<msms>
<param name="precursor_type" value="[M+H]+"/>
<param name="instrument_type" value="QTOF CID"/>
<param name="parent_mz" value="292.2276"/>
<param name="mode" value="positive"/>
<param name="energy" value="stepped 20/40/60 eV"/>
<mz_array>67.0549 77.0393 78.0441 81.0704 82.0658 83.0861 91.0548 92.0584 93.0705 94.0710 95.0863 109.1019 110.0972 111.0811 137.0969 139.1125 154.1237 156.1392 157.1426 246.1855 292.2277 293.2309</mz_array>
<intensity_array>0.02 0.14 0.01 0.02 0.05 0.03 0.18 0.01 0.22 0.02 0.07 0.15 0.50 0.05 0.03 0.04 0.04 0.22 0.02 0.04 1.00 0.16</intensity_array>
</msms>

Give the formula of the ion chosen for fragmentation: C18H30NO2+
Propose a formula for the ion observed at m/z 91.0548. C7H7+
Formula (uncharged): C18H29NO2
Structural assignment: CCOC1CC(NC(=O)CC2CC3CCC2C3)C12CCC2
